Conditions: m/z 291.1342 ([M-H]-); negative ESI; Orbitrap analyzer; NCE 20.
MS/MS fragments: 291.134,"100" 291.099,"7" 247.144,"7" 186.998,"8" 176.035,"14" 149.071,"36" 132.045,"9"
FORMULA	C15H20N2O4
PRECURSOR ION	C15H19N2O4-
SMILES	CC1CC(NC(=O)NCc2cccc(C(=O)O)c2)C(C)O1
